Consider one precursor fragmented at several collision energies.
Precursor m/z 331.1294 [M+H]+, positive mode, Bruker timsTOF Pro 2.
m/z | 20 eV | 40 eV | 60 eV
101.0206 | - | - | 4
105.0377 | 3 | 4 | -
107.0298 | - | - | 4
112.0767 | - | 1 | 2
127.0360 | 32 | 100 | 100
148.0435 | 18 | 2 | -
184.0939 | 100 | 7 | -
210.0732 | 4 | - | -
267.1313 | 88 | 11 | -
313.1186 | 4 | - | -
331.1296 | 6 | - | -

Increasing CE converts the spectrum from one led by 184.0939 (C10H12F2N+) to one led by 127.0360 (C7H5F2+).
- Propose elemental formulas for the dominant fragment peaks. 267.1313 C14H17F2N2O+, 184.0939 C10H12F2N+, 148.0435 C5H10NO2S+, 127.0360 C7H5F2+
- From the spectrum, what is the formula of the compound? C15H20F2N2O2S
- Candidate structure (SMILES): CC(CS(C)=O)NC(=O)N(Cc1c(F)cccc1F)C1CC1
- Which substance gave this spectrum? 1-cyclopropyl-1-[(2,6-difluorophenyl)methyl]-3-(1-methanesulfinylpropan-2-yl)urea
